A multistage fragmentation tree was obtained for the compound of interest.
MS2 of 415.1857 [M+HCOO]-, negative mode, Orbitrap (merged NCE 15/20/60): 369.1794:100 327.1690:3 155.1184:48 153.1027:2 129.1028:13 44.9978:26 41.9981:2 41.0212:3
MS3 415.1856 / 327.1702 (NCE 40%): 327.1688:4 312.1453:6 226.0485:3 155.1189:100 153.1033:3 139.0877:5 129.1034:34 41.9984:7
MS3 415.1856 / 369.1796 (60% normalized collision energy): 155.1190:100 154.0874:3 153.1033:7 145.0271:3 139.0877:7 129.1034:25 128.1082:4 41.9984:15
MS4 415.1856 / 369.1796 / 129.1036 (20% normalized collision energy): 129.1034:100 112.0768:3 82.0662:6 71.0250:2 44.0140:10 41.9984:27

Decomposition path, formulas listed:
C20H26F3N2O4-, minus CH2O2 gives C19H24F3N2O2-, minus C13H11F3O gives C6H13N2O-
Which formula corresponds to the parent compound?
C19H25F3N2O2
Tentative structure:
c1cc(C(F)(F)F)ccc1C1CC(NC(=O)C(NC(C)=O)C(C)CC)C1
